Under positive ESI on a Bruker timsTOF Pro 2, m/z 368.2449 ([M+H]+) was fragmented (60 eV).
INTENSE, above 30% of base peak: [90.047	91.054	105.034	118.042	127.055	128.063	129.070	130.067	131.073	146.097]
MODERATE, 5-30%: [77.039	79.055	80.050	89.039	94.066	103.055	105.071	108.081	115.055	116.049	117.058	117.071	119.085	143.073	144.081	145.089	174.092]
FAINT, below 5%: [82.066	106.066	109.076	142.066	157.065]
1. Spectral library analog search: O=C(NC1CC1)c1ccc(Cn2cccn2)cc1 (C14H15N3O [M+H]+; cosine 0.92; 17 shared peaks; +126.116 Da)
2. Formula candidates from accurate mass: C21H29N5O (+1.1 ppm), C18H33N5OS (-8.1 ppm), C21H34FNOS (+8.5 ppm), C13H30FN7O4 (+9.0 ppm); 23 CHNOPSFCl formulas within 10 ppm
3. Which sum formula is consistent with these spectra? C21H29N5O
4. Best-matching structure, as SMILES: CC(C)(C)n1cc(CN(Cc2ccc(C(=O)NC3CC3)cc2)C2CC2)nn1
